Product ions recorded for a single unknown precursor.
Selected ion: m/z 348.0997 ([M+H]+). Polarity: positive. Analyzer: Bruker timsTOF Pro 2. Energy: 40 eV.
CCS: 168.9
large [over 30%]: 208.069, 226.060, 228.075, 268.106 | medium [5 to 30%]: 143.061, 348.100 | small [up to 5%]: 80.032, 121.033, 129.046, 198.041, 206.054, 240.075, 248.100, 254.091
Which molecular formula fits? C14H16F3N3O2S. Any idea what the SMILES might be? CC(CS(C)(=O)=O)N(C)c1nc(C(F)(F)F)nc2ccccc12.
